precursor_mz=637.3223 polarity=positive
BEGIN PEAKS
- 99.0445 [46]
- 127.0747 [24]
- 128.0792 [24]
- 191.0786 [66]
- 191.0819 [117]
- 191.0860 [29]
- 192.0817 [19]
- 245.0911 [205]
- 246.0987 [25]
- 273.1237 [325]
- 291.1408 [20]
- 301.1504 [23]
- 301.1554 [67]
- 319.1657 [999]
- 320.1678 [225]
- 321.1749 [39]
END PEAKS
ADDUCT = [2M+H]+
FORMULA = C17H22N2O4
PRECURSOR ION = C34H45N4O8+
SMILES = CCOC(=O)C1(C(=O)Nc2ccc3c(c2)N(C)CCO3)CCC1
INSTRUMENT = Bruker timsTOF Pro 2
COLLISION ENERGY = 40 eV
CCS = 247.8
